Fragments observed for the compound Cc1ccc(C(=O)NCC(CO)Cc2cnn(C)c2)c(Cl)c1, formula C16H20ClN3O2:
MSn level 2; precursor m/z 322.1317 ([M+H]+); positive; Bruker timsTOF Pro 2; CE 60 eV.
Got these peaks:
Strong, > 30 % at m/z 125.016 [C7H6Cl+]	153.011 [C8H6ClO+].
Medium, 5–30 % at m/z 89.039 [C7H5+]	95.061 [C5H7N2+]	99.000.
CCS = 178.2
